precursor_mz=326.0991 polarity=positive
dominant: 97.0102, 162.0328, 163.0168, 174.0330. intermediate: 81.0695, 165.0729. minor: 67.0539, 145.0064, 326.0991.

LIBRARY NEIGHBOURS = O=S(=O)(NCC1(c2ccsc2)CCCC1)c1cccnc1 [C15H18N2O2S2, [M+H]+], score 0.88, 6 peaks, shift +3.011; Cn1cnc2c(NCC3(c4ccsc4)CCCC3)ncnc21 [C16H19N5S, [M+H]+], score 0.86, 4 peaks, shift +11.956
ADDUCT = [M+H]+
CANDIDATE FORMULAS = C14H19N3O2S2 (-0.1 ppm), C11H15ClF3N5O (+0.3 ppm), C9H11F4N7O2 (+2.4 ppm), C9H20ClN7S2 (+2.5 ppm); 32 CHNOPSFCl formulas within 5 ppm
FORMULA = C14H19N3O2S2
SMILES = Cn1cnc(S(=O)(=O)NCC2(c3cccs3)CCCC2)c1
INSTRUMENT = Orbitrap ID-X
COLLISION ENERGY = NCE 30
